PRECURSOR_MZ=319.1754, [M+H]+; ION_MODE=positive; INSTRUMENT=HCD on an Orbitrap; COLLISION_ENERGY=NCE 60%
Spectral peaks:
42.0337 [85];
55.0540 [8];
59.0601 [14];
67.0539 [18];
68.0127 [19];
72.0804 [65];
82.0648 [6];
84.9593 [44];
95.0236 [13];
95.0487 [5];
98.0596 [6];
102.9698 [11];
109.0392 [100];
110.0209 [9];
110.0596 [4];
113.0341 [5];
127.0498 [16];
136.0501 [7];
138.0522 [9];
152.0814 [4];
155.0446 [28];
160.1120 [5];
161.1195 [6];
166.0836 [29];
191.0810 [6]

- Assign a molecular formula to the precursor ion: C16H23N4O3+
- Assign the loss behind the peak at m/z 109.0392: C11H18N2O2
- Elemental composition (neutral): C16H22N4O3
- Total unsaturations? 8
- Deduced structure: COc1cc(C(=O)N2CCCC(C(=O)N3CCCC3)C2)ncn1
